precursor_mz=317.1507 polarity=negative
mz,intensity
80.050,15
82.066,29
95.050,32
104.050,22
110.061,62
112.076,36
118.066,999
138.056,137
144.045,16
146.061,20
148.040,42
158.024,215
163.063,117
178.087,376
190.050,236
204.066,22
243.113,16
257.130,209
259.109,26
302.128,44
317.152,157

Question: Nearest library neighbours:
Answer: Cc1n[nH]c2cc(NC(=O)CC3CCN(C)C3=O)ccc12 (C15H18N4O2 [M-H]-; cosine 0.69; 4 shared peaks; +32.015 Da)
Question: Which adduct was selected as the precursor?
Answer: [M-H]-
Question: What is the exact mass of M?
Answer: 318.1580
Question: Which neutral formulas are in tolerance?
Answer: C17H22N2O4 (+0.1 ppm), C17H28ClFS (-1.4 ppm), C15H21F3N2O2 (+7.7 ppm); 35 CHNOPSFCl formulas within 10 ppm
Question: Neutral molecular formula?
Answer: C17H22N2O4
Question: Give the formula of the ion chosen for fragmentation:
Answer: C17H21N2O4-
Question: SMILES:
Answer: c1(NC(=O)C2CCCCC(=O)N2)ccc(C(C)C(=O)OC)cc1
Question: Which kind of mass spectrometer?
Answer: Bruker timsTOF Pro 2
Question: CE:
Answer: 40 eV
Question: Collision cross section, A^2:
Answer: 187.4
